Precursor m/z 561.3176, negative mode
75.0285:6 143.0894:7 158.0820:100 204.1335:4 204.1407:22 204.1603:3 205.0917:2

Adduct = [2M-H]-
Neutral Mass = 281.1627
Formula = C15H23NO4
Precursor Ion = C30H45N2O8-
Fragments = 204.1407 C13H18NO-, 158.0820 C7H12NO3-
Smiles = C1(CC(=O)N2CC(OC)CC2CC(=O)O)=CCCCC1
Instrument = Bruker timsTOF Pro 2
Collision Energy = 60 eV
Ccs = 231.1
